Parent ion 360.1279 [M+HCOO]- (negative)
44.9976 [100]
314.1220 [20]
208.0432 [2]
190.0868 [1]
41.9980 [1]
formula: C18H21NO2S
fragments: 314.1220 C18H20NO2S-
neutral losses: CH2O2 (formic acid from the adduct) to 314.1220
groups: amide; alcohol; thioether; benzene ring
smiles: CSc1ccc(C(O)CNC(=O)Cc2cccc(C)c2)cc1
instrument: Orbitrap ID-X
collision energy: 20% (normalized)
